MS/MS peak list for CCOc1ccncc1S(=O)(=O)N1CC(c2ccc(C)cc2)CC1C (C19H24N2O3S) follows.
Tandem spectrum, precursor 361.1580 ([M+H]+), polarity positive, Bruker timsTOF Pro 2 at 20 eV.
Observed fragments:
  m/z (Th)    rel_int      label
--------------------------------
  157.9911          2  C5H4NO3S+
  159.1175         16    C12H15+
  174.1284         14   C12H16N+
  175.0177         13
  187.0181          3
  201.0337          6
  333.1272         73 C17H21N2O3S+
  361.1588        100 C19H25N2O3S+
Collision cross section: 189.1
